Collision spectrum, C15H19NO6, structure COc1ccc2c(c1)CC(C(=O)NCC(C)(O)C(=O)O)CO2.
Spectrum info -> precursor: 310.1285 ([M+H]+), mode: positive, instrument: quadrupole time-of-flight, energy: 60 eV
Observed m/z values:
77.039,58 [C6H5+] / 79.055,43 [C6H7+] / 91.055,19 [C7H7+] /
103.055,100 [C8H7+] / 105.070,90 [C8H9+] / 120.057,33 [C8H8O+] /
135.081,63 [C9H11O+] / 148.053,17 [C9H8O2+]
Collision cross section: 164.3
